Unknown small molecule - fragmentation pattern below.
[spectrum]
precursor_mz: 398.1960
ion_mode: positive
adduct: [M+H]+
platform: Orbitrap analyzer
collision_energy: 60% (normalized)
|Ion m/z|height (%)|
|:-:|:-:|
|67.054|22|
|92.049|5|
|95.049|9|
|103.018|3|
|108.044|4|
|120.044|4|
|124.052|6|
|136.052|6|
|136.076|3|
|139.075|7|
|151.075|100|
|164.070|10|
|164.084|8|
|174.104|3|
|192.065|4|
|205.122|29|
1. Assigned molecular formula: C23H27NO5
2. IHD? 11
3. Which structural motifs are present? ester; amide; methoxy; benzene ring
4. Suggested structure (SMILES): CCOC(=O)c1ccc(NC(=O)C2(c3ccc(OC)c(OC)c3)CCCC2)cc1
5. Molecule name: ethyl 4-({[1-(3,4-dimethoxyphenyl)cyclopentyl]carbonyl}amino)benzoate
